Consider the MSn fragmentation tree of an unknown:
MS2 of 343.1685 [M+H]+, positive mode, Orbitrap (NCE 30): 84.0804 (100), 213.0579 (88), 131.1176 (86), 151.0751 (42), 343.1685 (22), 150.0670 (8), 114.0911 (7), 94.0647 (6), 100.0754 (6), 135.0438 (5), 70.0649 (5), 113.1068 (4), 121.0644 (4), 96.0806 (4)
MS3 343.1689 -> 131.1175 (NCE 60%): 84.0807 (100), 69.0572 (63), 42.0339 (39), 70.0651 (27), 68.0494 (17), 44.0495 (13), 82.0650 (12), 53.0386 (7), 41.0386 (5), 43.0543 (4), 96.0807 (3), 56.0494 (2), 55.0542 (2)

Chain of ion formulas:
C16H27N2O4S+ -(C10H12O3S)-> C6H15N2O+
Q: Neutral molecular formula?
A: C16H26N2O4S
Q: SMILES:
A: COc1cc(C(C)NCC2(O)CCN(C)C2)ccc1S(C)(=O)=O
